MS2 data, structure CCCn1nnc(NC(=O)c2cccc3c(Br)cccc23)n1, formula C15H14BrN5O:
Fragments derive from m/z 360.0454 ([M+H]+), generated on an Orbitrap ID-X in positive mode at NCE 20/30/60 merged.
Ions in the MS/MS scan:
 mass/charge    INTENSITY   assignment
--------------------------------------
     112.025            5     C2H2N5O+
     126.046           10       C10H6+
     128.062           11       C10H8+
     144.057           11
     154.072            3     C5H8N5O+
     204.964           49     C10H6Br+
     206.980            6     C10H8Br+
     216.965           13     C11H6Br+
     222.975           14
     232.960          100    C11H6BrO+
     243.975            9
     271.982            3
     299.988            7   C12H7BrN5+
     317.998           21  C12H9BrN5O+
     342.035           14  C15H13BrN5+
     360.045           49 C15H15BrN5O+
